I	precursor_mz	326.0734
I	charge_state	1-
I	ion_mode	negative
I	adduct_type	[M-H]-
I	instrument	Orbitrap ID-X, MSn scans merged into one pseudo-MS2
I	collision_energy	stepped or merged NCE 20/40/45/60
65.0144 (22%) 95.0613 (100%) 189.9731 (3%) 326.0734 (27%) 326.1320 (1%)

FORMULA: C14H18ClN3O2S
SMILES: c1cc(S(=O)(=O)NC(C)Cn2nc(C)cc2C)ccc1Cl
